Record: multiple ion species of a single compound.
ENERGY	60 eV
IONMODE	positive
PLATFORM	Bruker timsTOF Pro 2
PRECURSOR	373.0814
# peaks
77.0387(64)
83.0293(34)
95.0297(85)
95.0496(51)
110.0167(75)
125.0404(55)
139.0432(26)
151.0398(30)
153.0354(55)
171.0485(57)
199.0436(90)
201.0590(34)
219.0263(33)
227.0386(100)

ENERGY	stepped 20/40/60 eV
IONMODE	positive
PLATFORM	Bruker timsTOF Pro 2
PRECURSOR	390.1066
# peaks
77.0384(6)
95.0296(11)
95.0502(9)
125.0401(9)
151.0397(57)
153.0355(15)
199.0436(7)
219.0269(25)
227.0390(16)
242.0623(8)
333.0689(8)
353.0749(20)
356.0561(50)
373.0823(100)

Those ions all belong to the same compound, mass 372.0741 from 373.0814 as [M+H]+, 372.0728 from 390.1066 as [M+NH4]+.
Formula	C16H12F4N2O4
Fragments	from the [M+H]+ precursor, 219.0263 C9H6F3O3+; 199.0436 C9H7F2NO2+; 95.0496 C6H7O+; 95.0297 C6H4F+; 77.0387 C6H5+
Smiles	COc1ccc(OC(F)(F)F)c(C(=O)Nc2ccc(F)c(C(N)=O)c2)c1
